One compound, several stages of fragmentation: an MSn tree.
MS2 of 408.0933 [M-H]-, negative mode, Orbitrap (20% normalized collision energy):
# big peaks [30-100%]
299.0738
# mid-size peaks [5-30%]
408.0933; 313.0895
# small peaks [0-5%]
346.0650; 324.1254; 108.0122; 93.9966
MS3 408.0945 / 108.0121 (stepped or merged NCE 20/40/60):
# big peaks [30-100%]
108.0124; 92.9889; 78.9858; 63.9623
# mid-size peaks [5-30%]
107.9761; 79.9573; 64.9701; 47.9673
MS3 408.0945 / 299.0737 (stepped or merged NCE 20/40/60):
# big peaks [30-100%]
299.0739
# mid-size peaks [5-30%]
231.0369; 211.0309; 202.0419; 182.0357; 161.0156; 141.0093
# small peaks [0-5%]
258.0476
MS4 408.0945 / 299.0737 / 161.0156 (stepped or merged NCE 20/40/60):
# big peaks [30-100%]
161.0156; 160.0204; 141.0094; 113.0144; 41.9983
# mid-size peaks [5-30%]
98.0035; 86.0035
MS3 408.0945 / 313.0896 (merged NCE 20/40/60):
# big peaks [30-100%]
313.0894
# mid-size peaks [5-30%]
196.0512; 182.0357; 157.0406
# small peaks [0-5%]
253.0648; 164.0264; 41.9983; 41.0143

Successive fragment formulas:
C17H16F2N5O3S-, minus C15H10F2N4O gives C2H6NO2S-
C17H16F2N5O3S-, minus CH5NO2S gives C16H11F2N4O-
1. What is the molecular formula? C17H17F2N5O3S
2. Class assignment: Benzene and substituted derivatives / Anilides
3. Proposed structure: C1(N)=NC(C)(c2cc(NC(=O)c3ccc(F)cn3)ccc2F)CS(=O)(=O)N1C
4. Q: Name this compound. Verubecestat
